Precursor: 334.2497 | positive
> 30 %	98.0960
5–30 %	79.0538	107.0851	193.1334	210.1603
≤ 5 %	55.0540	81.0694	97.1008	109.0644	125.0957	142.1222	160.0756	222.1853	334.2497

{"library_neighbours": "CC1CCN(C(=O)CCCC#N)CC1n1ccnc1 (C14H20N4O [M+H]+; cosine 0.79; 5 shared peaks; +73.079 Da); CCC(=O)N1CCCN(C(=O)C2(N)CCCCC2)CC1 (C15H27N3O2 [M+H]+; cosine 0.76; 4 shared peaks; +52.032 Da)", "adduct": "[M+H]+", "formula": "C19H31N3O2", "fragments": "193.1334 C11H17N2O+, 107.0851 C8H11+, 98.0960 C6H12N+", "groups": "amide", "smiles": "CC(C)c1noc(C2(NC(=O)CCC3CCCC3)CCCCC2)n1", "instrument": "Orbitrap ID-X", "collision_energy": "NCE 30%"}
